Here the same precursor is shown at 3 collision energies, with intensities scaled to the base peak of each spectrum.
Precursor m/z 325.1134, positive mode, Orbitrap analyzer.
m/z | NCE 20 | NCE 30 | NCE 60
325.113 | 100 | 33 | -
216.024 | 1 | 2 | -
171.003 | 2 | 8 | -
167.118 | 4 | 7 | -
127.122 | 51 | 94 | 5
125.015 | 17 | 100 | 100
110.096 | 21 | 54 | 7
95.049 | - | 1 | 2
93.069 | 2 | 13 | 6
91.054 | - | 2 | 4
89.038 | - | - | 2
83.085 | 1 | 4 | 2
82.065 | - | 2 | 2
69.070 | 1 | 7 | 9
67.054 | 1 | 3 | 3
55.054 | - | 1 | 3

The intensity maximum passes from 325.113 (C16H22ClN2OS+) at low energy to 125.015 (C7H6Cl+) at high energy.
{"adduct": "[M+H]+", "fragments": "127.122 C7H15N2+; 125.015 C7H6Cl+; 110.096 C7H12N+; 93.069 C7H9+", "formula": "C16H21ClN2OS", "smiles": "O=C(CSCc1ccccc1Cl)NN=C1CCCCCC1"}
